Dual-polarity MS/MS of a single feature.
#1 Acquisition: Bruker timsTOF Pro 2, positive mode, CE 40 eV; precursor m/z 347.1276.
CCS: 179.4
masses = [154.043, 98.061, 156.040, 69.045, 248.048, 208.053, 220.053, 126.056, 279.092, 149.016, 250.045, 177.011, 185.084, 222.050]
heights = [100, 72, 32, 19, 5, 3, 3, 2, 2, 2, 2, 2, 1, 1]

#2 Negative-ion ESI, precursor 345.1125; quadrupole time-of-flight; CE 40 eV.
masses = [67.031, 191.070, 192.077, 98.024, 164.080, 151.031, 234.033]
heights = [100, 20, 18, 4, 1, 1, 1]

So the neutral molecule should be 346.1203 from 347.1276 as [M+H]+; 346.1198 from 345.1125 as [M-H]-.
Question: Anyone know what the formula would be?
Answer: C17H19ClN4O2
Question: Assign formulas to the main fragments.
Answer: from the [M-H]- precursor, 192.077 C9H10N3O2-; 98.024 C4H4NO2-; 67.031 C3H3N2-
Question: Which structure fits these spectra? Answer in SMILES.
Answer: CN1C(=O)CC(C(=O)NCCn2ccnc2)C1c1cccc(Cl)c1
